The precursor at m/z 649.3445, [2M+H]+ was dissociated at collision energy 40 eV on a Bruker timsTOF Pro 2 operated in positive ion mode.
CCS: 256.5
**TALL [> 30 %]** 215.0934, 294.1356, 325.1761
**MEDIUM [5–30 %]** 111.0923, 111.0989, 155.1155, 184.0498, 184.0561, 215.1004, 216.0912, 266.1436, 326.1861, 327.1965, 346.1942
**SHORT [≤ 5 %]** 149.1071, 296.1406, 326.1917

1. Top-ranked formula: C17H20N6O
2. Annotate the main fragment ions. 325.1761 C17H21N6O+, 294.1356 C16H16N5O+, 215.0934 C11H11N4O+
3. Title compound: 6-{[(2S,3R)-1-methyl-5-oxo-2-(1,3,5-trimethyl-1H-pyrazol-4-yl)pyrrolidin-3-yl]amino}pyridine-3-carbonitrile
4. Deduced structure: Cc1nn(C)c(C)c1C1C(Nc2ccc(C#N)cn2)CC(=O)N1C
